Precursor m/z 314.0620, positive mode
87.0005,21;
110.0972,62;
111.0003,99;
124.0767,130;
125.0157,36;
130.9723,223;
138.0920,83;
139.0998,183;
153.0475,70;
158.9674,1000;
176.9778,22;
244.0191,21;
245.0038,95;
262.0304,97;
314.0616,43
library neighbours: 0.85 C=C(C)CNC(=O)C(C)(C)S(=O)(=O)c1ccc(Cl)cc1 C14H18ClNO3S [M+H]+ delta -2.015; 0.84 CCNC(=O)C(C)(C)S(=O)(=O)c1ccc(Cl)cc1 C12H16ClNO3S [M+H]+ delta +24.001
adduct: [M+H]+
formula: C14H16ClNO3S
fragments: 262.0304 C10H13ClNO3S+; 245.0038 C10H10ClO3S+; 158.9674 C6H4ClOS+; 139.0998 C8H13NO+; 138.0920 C8H12NO+; 130.9723 C5H4ClS+; 124.0767 C7H10NO+; 111.0003 C6H4Cl+
smiles: C#CC(C)NC(=O)C(C)(C)S(=O)(=O)c1ccc(Cl)cc1
instrument: Bruker timsTOF Pro 2
collision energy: 20/40/60 eV combined
ccs: 167.0
